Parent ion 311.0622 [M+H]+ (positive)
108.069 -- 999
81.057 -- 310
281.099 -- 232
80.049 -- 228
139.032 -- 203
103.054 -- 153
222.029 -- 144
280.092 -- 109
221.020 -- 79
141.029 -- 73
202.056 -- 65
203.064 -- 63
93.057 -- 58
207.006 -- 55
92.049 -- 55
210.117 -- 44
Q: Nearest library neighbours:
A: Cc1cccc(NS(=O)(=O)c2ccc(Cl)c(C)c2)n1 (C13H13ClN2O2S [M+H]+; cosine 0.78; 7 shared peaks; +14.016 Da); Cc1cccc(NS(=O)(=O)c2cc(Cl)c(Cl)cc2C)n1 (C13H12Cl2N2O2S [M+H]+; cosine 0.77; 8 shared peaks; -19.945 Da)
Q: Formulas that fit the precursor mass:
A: C8H14ClF3N2O5 (+1.9 ppm), C14H15ClN2O2S (+2.1 ppm), C15H7F5N2 (+6.4 ppm), C15H10N4O2S (+8.0 ppm); 84 CHNOPSFCl formulas within 10 ppm
Q: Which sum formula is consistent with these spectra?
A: C14H15ClN2O2S
Q: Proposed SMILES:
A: Cc1cccc(NS(=O)(=O)c2cc(C)c(Cl)cc2C)n1
Q: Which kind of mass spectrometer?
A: Bruker timsTOF Pro 2
Q: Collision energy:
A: 40 eV
Q: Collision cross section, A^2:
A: 168.7
